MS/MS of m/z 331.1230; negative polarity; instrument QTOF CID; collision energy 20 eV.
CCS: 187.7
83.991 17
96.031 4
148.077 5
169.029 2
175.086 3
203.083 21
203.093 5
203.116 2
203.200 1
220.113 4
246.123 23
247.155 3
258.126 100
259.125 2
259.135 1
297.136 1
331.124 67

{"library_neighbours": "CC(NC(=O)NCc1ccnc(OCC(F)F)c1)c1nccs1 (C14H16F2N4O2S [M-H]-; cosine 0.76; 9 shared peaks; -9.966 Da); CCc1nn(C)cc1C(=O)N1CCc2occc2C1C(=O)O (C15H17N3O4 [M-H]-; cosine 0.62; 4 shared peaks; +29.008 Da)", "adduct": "[M-H]-", "neutral_mass": "332.1307", "formula": "C16H20N4O2S", "fragments": "246.123 C13H16N3O2-; 203.083 C11H11N2O2-; 83.991 C3H2NS-", "rdbe": "9", "smiles": "CC(NC(=O)NCc1ccc(OCC2CC2)nc1)c1nccs1"}
